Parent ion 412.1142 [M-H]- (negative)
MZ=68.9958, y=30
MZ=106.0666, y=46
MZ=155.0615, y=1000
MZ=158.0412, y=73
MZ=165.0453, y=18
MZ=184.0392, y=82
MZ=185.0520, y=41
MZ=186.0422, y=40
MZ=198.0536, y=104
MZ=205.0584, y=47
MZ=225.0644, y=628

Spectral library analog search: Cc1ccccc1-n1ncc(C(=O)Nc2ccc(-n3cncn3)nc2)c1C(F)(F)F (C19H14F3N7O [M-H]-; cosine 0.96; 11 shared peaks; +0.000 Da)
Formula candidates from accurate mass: C13H28Cl2F2N3O3P (+0.3 ppm), C19H14F3N7O (+0.7 ppm), C12H27Cl2F2N5O2S (-3.8 ppm), C15H20ClF4N5O2 (-6.5 ppm); 184 CHNOPSFCl formulas within 10 ppm
Suggest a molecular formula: C19H14F3N7O
Key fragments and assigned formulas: 225.0644 C11H8F3N2-, 205.0584 C11H7F2N2-, 186.0422 C8H4N5O-, 185.0520 C11H6FN2-, 155.0615 C10H7N2-
Tentative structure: Cc1ccccc1-n1ncc(C(=O)Nc2ccc(-n3nccn3)nc2)c1C(F)(F)F
What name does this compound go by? 1-(2-methylphenyl)-N-[6-(2H-1,2,3-triazol-2-yl)pyridin-3-yl]-5-(trifluoromethyl)-1H-pyrazole-4-carboxamide
Which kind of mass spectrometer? Bruker timsTOF Pro 2
Energy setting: 40 eV
Collision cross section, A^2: 198.9
